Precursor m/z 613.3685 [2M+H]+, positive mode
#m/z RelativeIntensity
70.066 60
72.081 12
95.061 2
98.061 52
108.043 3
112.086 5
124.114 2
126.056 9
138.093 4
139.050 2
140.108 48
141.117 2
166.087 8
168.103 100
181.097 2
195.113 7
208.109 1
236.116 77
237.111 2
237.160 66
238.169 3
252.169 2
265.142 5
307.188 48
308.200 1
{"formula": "C14H22N6O2", "fragments": "237.160 C13H21N2O2+; 236.116 C10H14N5O2+; 168.103 C9H14NO2+; 98.061 C5H8NO+; 70.066 C4H8N+", "groups": "amide; lactam; pyrrolidine", "smiles": "CC(C)N1CC(C(=O)N2CCCC2c2nnn[nH]2)CCC1=O", "instrument": "Bruker timsTOF Pro 2", "collision_energy": "60 eV", "ccs": "231.8"}
